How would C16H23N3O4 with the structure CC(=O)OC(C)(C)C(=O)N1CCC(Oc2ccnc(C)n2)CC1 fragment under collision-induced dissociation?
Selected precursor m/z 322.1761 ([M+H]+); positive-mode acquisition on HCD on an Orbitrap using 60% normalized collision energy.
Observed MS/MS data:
M/Z	Rel. Int.
43.0176	50
55.0539	18
56.0492	20
59.0488	8
70.0283	29
82.0647	12
84.0803	67
111.0548	100
